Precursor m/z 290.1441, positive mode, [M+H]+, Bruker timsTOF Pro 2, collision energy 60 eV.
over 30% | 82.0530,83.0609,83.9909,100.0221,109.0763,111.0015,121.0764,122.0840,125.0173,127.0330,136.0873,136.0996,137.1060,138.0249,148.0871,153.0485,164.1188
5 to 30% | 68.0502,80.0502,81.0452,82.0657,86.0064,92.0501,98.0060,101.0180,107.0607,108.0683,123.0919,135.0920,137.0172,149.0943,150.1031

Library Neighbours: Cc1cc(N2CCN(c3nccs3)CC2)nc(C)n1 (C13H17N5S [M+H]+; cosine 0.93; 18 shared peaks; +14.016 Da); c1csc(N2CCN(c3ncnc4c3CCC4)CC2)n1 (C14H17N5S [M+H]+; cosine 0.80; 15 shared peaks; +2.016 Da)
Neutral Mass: 289.1361
Candidate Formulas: C14H19N5S (+2.4 ppm), C11H17F2N5O2 (+6.2 ppm), C13H23NO4S (+7.1 ppm), C16H17F2N3 (-7.7 ppm); 18 CHNOPSFCl formulas within 10 ppm
Formula: C14H19N5S
Fragments: 164.1188 C9H14N3+; 153.0485 C7H9N2S+; 148.0871 C8H10N3+; 121.0764 C7H9N2+; 111.0015 C4H3N2S+; 109.0763 C6H9N2+; 83.0609 C4H7N2+; 82.0530 C4H6N2+
Smiles: CCc1nc(C)cc(N2CCN(c3nccs3)CC2)n1
Name: 2-ethyl-4-methyl-6-[4-(1,3-thiazol-2-yl)piperazin-1-yl]pyrimidine
